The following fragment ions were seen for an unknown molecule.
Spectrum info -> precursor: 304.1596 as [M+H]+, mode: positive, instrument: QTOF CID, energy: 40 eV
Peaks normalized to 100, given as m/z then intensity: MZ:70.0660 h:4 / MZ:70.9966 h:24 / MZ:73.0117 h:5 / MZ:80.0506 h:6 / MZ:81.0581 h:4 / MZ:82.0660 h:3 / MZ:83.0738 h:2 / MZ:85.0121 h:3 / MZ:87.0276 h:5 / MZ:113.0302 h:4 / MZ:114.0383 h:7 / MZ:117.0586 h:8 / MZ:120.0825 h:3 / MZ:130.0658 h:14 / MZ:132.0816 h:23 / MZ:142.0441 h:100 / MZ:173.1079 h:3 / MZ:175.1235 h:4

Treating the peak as [M+H]+ leaves a neutral of 304.1596 - 1.0073 = 303.1523 Da.
Formula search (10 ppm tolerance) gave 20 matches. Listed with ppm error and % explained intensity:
C15H21N5S +1.8 ppm, 100%
C12H22FN5OS -1.9 ppm, 92%
C17H22ClN3 +6.9 ppm, 78%
C15H18FN5O +9.2 ppm, 78%
Record: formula C15H21N5S; mass accuracy +1.8 ppm; RDBE 8; chosen by fragment support.
Consistent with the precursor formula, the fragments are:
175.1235 C11H15N2+, loss of C4H7N3S
173.1079 C11H13N2+, loss of C4H9N3S
142.0441 C5H8N3S+, loss of C10H14N2
132.0816 C9H10N+, loss of C6H12N4S
130.0658 C9H8N+, loss of C6H14N4S
117.0586 C8H7N+, loss of C7H15N4S
81.0581 C5H7N+, loss of C10H15N4S
80.0506 C5H6N+, loss of C10H16N4S
70.0660 C4H8N+, loss of C11H14N4S; pyrrolinium (proline/pyrrolidine immonium)
Annotation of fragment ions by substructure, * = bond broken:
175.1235 *CC1CCN(C)C1c1cccnc1
173.1079 *CC1CCN(C)C1c1cccnc1
142.0441 *CN(C)Cc1csnn1
81.0581 *C1CCN(C)C1*
Taken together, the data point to CN(Cc1csnn1)CC1CCN(C)C1c1cccnc1 (C15H21N5S).
